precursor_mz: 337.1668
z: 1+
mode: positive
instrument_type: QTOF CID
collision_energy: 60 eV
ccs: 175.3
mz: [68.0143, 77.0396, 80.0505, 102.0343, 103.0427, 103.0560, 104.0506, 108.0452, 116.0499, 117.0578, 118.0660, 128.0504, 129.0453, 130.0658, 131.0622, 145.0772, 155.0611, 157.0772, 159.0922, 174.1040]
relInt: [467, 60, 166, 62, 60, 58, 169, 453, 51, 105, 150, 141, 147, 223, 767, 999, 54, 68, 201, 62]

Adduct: [M+H]+
Neutral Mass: 336.1586
Precursor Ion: C19H21N4O2+
Fragments: 145.0772 C9H9N2+; 131.0622 C8H7N2+; 130.0658 C9H8N+; 108.0452 C6H6NO+; 68.0143 C3H2NO+
Formula: C19H20N4O2
Rdbe: 12
Groups: amide; aniline nitrogen; nitrile; benzene ring
Smiles: N#Cc1ccccc1N1CCCN(C(=O)c2conc2C2CC2)CC1
